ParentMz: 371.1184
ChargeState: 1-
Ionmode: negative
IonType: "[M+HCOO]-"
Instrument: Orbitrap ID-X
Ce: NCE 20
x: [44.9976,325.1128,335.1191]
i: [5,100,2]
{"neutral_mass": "326.1201", "formula": "C17H18N4OS", "fragments": "325.1128 C17H17N4OS-", "neutral_losses": "CH2O2 (formic acid from the adduct) to 325.1128", "smiles": "O=C(NC1CCN(c2nccs2)CC1)c1ccc2cc[nH]c2c1"}
